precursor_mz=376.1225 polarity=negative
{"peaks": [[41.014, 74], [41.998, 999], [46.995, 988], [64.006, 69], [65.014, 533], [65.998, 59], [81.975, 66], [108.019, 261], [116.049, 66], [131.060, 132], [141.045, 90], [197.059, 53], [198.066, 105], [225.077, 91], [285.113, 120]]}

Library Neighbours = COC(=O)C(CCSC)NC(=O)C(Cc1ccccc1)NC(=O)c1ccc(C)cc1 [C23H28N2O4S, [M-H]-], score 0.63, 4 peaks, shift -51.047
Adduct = [M-H]-
Formula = C20H19N5OS
Groups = thioether; benzene ring; pyrazole
Smiles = CSc1nn(Cc2ccccc2)c(N)c1-c1nc(-c2cccc(C)c2)no1
Instrument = Orbitrap ID-X
Collision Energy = NCE 60%
